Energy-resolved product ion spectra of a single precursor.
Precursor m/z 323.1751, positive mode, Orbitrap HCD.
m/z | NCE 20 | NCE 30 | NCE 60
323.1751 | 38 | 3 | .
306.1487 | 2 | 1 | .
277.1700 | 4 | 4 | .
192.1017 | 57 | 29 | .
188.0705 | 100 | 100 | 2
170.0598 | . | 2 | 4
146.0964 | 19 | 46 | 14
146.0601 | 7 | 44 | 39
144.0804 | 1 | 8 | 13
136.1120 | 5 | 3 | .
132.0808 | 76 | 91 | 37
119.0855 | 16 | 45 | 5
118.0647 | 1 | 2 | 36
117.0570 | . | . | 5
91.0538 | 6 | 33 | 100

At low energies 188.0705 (C11H10NO2+) dominates the spectrum; 91.0538 (C7H7+) does so at high energies.
ADDUCT: [M+H]+
FRAGMENTS: 192.1017 C11H14NO2+, 188.0705 C11H10NO2+, 146.0964 C10H12N+, 146.0601 C9H8NO+, 144.0804 C10H10N+, 132.0808 C9H10N+, 119.0855 C9H11+, 118.0647 C8H8N+
FORMULA: C20H22N2O2
NAME: N-(2-phenylpropyl)tryptophan
SMILES: CC(CNC(Cc1c[nH]c2ccccc12)C(=O)O)c1ccccc1
